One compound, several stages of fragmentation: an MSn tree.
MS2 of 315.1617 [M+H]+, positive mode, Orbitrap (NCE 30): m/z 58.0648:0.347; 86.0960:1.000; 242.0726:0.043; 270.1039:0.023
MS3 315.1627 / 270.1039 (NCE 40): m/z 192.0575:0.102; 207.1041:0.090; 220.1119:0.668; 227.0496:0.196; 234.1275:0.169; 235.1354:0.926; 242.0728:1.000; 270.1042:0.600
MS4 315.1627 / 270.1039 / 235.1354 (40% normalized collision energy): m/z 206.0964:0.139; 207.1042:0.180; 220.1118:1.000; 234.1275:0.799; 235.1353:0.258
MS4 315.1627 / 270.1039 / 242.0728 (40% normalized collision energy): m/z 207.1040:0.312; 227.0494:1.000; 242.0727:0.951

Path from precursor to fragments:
C19H24ClN2+, minus C2H7N gives C17H17ClN+, minus Cl gives C17H17N+
C19H24ClN2+, minus C2H7N gives C17H17ClN+, minus C2H4 gives C15H13ClN+
Formula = C19H23ClN2
Class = Organoheterocyclic compounds > Benzazepines > Dibenzazepines
Smiles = CN(C)CCCN1c2ccccc2CCc2ccc(Cl)cc21
Name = clomipramine
